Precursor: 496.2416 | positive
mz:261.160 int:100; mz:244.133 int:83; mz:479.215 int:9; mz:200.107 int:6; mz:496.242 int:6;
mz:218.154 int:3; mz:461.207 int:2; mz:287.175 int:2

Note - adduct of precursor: [M+H]+. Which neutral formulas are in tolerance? C25H32F3N3O4 (-0.3 ppm), C20H38N3O9P (-0.5 ppm), C17H39FN3O10P (-2.8 ppm), C17H31F2N9O6 (-4.5 ppm); 108 CHNOPSFCl formulas within 5 ppm. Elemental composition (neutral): C25H32F3N3O4. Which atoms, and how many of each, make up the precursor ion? C25H33F3N3O4+. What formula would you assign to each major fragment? 479.215 C25H30F3N2O4+, 261.160 C15H21N2O2+, 244.133 C15H18NO2+, 200.107 C13H14NO+. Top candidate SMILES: CC(Cc1cc2c(c(C(N)=O)c1)N(CCCO)CC2)NCCOc1ccccc1OCC(F)(F)F. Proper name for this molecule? Silodosin. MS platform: Orbitrap ID-X. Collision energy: 20% (normalized).
